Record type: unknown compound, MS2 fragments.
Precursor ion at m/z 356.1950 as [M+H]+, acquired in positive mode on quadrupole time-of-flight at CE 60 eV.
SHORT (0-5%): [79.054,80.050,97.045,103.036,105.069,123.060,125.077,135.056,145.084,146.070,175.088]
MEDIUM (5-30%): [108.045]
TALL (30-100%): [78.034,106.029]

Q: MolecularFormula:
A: C18H24F3N3O
Q: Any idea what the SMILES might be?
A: C1(CNC2CCN(C(=O)c3cccnc3)C2)CCC(C(F)(F)F)CC1
Q: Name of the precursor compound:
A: 1-(pyridine-3-carbonyl)-N-{[4-(trifluoromethyl)cyclohexyl]methyl}pyrrolidin-3-amine
